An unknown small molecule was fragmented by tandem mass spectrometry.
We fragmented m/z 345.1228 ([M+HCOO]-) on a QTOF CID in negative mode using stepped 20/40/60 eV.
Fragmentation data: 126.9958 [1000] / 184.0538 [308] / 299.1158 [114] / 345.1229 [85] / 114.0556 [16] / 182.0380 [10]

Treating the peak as [M+HCOO]- leaves a neutral of 345.1228 - 44.9982 = 300.1246 Da.
Formula: C14H21ClN2O3, +1.8 ppm, RDBE 5 (one of 37 candidates at 10 ppm).
Peak-by-peak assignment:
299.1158 C14H20ClN2O3-, loss of formic acid from the adduct (CH2O2)
184.0538 C9H11ClNO-, loss of C6H11NO4
126.9958 C6H4ClO-, loss of C9H18N2O4
Give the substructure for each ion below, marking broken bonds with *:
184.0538 *NCC(C)Oc1cccc(Cl)c1
126.9958 *Oc1cccc(Cl)c1
Final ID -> C(C)(CNC(=O)NCC(C)(C)O)Oc1cccc(Cl)c1 | C14H21ClN2O3
